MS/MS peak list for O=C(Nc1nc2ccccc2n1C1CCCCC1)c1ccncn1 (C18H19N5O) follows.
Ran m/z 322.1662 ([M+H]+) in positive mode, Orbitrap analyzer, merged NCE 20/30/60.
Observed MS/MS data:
**Less abundant [5–30 %]** 55.0541 95.0602 197.0268
**Abundant [> 30 %]** 81.0445 160.0506 240.0883 322.1671
